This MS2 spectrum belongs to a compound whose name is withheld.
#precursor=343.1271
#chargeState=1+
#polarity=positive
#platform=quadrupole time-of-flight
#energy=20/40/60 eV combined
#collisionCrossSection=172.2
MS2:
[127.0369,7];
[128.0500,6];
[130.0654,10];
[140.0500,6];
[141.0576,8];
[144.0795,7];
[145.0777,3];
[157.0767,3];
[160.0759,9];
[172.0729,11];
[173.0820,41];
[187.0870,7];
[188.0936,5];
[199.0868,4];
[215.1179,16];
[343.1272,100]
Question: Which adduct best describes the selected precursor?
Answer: [M+H]+
Question: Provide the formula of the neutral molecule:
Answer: C16H17F3N2O3
Question: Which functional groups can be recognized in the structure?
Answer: amide, methoxy, benzene ring, pyridine, trifluoromethyl
Question: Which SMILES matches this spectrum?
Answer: COc1cc(CNC(=O)C(C)OCC(F)(F)F)c2ccccc2n1
